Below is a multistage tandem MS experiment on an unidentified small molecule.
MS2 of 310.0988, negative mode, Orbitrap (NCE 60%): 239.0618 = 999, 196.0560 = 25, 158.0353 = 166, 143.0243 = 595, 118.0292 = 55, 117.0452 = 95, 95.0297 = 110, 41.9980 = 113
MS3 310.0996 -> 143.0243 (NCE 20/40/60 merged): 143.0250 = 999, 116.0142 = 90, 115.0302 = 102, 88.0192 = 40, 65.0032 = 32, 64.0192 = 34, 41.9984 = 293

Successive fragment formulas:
C17H13FN3O2- -(C9H10FNO)-> C8H3N2O-
1. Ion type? [M-H]-
2. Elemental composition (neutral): C17H14FN3O2
3. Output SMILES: CCc1nnc(-c2ccc(NC(=O)c3ccc(F)cc3)cc2)o1
